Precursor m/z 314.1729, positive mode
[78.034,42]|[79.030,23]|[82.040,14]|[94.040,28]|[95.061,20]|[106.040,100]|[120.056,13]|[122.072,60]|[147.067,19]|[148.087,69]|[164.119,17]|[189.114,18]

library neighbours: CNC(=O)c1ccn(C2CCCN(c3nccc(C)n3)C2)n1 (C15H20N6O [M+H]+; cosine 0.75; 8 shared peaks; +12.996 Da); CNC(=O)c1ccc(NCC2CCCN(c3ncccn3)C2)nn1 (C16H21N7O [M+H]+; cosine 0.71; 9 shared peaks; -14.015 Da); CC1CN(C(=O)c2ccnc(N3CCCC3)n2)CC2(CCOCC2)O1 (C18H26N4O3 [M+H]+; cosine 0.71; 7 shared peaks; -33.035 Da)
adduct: [M+H]+
formula: C15H19N7O
fragments: 189.114 C10H13N4+, 148.087 C8H10N3+, 147.067 C7H7N4+, 122.072 C6H8N3+, 106.040 C5H4N3+, 94.040 C4H4N3+, 79.030 C4H3N2+, 78.034 C5H4N+
smiles: O=C(NC1(c2nnc[nH]2)CCC1)c1ccnc(N2CCCC2)n1
instrument: Bruker timsTOF Pro 2
collision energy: 60 eV
ccs: 179.1
